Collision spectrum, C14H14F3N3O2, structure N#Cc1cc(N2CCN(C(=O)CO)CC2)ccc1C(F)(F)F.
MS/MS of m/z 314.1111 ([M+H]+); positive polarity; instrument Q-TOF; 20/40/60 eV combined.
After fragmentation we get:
(125.0209 53),
(128.0712 118),
(152.0316 197),
(153.0458 58),
(156.0566 61),
(169.0769 50),
(193.0578 285),
(196.0873 51),
(197.0332 82),
(204.1023 190),
(213.0645 61),
(216.0933 136),
(225.0630 62),
(236.1003 98),
(254.0899 74),
(256.1062 348),
(271.0688 234),
(314.1118 999)
